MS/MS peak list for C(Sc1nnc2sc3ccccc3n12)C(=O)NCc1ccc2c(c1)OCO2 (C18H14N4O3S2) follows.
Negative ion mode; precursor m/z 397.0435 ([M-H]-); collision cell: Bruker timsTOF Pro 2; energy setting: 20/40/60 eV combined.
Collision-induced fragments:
148.0099 8
149.0177 3
174.0134 100 C8H4N3S-
188.0162 7
205.9853 31 C8H4N3S2-
222.0234 17 C10H8NO3S-
261.9985 47
397.0447 45 C18H13N4O3S2-
